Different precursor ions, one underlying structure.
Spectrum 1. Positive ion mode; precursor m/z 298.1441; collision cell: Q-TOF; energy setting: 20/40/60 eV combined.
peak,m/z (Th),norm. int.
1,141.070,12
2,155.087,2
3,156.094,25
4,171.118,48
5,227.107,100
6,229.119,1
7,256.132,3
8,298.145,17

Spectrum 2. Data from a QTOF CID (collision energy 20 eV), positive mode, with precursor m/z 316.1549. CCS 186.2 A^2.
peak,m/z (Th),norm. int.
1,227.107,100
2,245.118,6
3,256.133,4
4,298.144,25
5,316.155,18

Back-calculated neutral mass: 315.1474 from 298.1441 as [M+H-H2O]+, 315.1476 from 316.1549 as [M+H]+.
Question: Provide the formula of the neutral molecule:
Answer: C18H21NO4
Question: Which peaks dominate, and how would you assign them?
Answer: from the [M+H]+ precursor, 298.144 C18H20NO3+, 256.133 C16H18NO2+, 227.107 C15H15O2+
Question: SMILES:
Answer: CC(C)(C)c1ccc(-c2ccc(C(=O)NCCC(=O)O)o2)cc1
